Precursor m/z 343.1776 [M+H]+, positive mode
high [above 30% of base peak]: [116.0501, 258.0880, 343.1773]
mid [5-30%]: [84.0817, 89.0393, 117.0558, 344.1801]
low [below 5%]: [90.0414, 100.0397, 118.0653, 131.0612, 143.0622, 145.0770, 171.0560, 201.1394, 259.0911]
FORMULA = C18H22N4O3
FRAGMENTS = 258.0880 C13H12N3O3+, 116.0501 C8H6N+, 89.0393 C7H5+
NEUTRAL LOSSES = C5H11N (piperidine) to 258.0880
DIAGNOSTIC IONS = 84.0817 = tetrahydropyridinium (piperidine type)
SMILES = O=C1OCCN1Cc1nc(-c2cccc(CN3CCCCC3)c2)no1
NAME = 3-[(3-{3-[(piperidin-1-yl)methyl]phenyl}-1,2,4-oxadiazol-5-yl)methyl]-1,3-oxazolidin-2-one
INSTRUMENT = Bruker timsTOF Pro 2
COLLISION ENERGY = 20/40/60 eV combined
CCS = 182.0
